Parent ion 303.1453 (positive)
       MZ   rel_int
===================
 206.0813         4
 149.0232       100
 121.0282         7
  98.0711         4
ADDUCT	[M+H]+
NEUTRAL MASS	302.1379
FORMULA	C15H18N4O3
SMILES	Cc1nc(C)n(C(C)CNC(=O)c2ccc3c(c2)OCO3)n1
INSTRUMENT	Orbitrap ID-X
COLLISION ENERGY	NCE 60%
